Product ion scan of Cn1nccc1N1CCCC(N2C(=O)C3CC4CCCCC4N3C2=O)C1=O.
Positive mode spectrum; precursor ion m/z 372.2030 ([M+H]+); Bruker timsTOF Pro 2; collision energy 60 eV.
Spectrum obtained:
150.103 100
124.112 33
108.056 16
81.070 14
121.077 10
96.044 10
79.054 10
221.104 9
219.150 8
123.055 8
136.087 7
135.079 7
